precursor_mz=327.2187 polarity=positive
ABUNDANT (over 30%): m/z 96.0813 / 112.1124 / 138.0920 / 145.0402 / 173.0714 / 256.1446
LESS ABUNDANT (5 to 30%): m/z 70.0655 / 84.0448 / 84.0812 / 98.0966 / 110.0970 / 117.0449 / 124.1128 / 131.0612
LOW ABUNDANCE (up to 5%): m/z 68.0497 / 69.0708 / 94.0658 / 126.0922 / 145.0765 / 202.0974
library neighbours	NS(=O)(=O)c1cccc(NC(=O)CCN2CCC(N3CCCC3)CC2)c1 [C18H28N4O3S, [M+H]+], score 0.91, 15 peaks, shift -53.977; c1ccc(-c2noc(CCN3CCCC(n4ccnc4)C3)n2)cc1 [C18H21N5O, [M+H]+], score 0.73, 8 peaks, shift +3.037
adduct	[M+H]+
candidate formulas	C19H26N4O (+2.3 ppm), C13H28F2N4O3 (-4.7 ppm), C16H30N4OS (-8.0 ppm), C12H31N4O4P (+9.6 ppm); 20 CHNOPSFCl formulas within 10 ppm
formula	C19H26N4O
smiles	N#Cc1cccc(NC(=O)CCN2CCC(N3CCCC3)CC2)c1
instrument	Bruker timsTOF Pro 2
collision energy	40 eV
ccs	177.8
